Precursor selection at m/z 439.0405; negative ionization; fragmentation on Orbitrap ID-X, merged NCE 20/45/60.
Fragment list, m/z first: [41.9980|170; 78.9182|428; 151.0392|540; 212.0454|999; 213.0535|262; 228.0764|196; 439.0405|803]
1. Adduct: [M-H]-
2. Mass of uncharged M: 440.0484
3. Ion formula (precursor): C20H16BrN4O3-
4. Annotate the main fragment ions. 228.0764 C12H10N3O2-; 213.0535 C11H7N3O2-; 212.0454 C11H6N3O2-; 78.9182 Br-; 41.9980 CNO-
5. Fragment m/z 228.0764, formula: C12H10N3O2-
6. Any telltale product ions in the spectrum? 78.9182 = bromide; 41.9980 = cyanate
7. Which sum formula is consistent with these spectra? C20H17BrN4O3
8. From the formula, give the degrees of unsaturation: 14
9. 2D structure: c1(NC(=O)c2ccc(OC)cc2)nccnc1C(=O)NCc1ccc(Br)cc1
10. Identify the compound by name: N-[(4-BROMOPHENYL)METHYL]-3-(4-METHOXYBENZAMIDO)PYRAZINE-2-CARBOXAMIDE
